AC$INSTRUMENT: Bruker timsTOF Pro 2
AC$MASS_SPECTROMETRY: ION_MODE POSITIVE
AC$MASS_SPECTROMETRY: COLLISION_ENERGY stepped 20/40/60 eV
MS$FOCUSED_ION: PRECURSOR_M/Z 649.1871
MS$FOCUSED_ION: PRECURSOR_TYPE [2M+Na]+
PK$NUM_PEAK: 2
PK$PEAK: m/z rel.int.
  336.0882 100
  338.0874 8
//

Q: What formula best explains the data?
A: C14H19NO5S
Q: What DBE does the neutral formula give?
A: 6
